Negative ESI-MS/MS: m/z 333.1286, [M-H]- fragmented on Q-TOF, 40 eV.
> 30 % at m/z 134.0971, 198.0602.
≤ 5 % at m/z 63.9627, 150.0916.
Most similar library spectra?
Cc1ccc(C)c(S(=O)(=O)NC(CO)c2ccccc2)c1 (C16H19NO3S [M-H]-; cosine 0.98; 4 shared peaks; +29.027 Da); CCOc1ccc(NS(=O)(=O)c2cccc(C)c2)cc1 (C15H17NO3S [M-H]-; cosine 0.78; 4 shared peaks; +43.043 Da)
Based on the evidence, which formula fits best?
C17H22N2O3S
PRECURSOR_FORMULA:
C17H21N2O3S-
Loss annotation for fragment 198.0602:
C8H9NO
Q: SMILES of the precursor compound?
Cc1ccc(S(=O)(=O)NC(CO)c2ccccc2)cc1N(C)C
